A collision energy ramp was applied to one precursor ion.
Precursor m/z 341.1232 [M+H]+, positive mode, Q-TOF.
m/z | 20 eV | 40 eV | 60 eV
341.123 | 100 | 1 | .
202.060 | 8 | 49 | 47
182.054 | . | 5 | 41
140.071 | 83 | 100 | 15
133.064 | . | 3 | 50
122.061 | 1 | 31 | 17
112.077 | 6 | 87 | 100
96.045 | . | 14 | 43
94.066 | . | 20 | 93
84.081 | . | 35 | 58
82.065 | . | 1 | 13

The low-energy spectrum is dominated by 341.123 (C15H16F3N4O2+), the high-energy spectrum by 112.077 (C6H10NO+).
FRAGMENTS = 202.060 C8H7F3N3+, 140.071 C7H10NO2+, 122.061 C7H8NO+, 112.077 C6H10NO+, 84.081 C5H10N+, 82.065 C5H8N+
FORMULA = C15H15F3N4O2
SMILES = CN1CCC(C(=O)Nc2cc(C(F)(F)F)c3cn[nH]c3c2)CC1=O
